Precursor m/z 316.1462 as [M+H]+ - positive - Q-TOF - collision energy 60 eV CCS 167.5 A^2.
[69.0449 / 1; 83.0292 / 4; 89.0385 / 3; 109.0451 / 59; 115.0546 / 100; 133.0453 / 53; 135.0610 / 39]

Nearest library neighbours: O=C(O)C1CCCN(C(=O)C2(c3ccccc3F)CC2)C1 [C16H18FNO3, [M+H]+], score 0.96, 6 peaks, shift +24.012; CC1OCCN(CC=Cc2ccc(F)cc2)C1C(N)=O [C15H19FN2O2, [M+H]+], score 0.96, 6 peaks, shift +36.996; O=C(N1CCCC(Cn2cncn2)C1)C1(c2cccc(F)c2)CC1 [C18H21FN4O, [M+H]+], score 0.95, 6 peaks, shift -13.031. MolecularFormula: C17H18FN3O2. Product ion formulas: 133.0453 C9H6F+, 115.0546 C9H7+, 109.0451 C7H6F+. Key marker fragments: 109.0451 = fluorobenzyl. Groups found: amide; alcohol; benzene ring; pyrazole; aryl fluoride. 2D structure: O=C(NC1CC(O)C1n1cccn1)C1(c2ccccc2F)CC1.
